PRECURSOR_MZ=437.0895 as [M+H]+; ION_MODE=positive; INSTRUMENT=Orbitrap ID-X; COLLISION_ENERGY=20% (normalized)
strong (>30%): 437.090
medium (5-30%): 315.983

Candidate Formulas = C23H17ClN2O5 (-0.9 ppm), C19H21ClF3O4P (+1.0 ppm), C12H19ClF6N2O6 (-3.1 ppm); 164 CHNOPSFCl formulas within 5 ppm
Formula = C23H17ClN2O5
Precursor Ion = C23H18ClN2O5+
